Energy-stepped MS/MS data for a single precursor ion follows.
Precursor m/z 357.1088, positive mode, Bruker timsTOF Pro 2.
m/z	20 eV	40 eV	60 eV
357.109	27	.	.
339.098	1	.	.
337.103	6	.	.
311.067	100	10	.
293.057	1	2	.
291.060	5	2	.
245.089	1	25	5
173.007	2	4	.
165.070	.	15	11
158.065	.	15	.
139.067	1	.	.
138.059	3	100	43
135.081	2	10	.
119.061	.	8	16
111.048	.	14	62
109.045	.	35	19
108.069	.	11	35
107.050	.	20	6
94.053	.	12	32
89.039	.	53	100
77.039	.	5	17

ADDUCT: [M+H]+
FRAGMENTS: 311.067 C14H13F2N2O2S+; 119.061 C7H7N2+
FORMULA: C16H18F2N2O3S
SMILES: CCOCc1cccc(S(=O)(=O)Nc2cccc(C(C)(F)F)n2)c1
